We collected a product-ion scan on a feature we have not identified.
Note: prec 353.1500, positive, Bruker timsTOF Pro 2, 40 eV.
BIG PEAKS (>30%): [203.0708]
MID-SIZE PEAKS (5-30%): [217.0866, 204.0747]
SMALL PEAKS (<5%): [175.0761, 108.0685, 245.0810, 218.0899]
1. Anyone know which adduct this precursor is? [M+H]+
2. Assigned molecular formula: C20H20N2O4
3. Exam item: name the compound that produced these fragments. 3-(7-methoxy-4-methyl-2-oxo-2H-chromen-3-yl)-N-(pyridin-4-ylmethyl)propanamide
4. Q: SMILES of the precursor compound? COc1ccc2c(C)c(CCC(=O)NCc3ccncc3)c(=O)oc2c1
